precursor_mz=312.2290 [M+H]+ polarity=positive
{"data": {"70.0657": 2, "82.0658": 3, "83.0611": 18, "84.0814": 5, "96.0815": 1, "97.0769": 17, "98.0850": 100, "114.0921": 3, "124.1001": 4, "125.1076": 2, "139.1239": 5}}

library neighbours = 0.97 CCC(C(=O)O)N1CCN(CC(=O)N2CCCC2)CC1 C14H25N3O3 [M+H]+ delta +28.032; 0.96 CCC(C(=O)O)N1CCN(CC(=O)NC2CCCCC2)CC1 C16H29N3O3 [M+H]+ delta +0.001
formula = C16H29N3O3
fragments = 98.0850 C5H10N2+, 97.0769 C5H9N2+, 83.0611 C4H7N2+
groups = carboxylic acid; amide; tertiary amine; piperazine
smiles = CCC(C(=O)O)N1CCN(CC(=O)N2CCCCCC2)CC1
instrument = Bruker timsTOF Pro 2
collision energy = 60 eV
ccs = 180.3
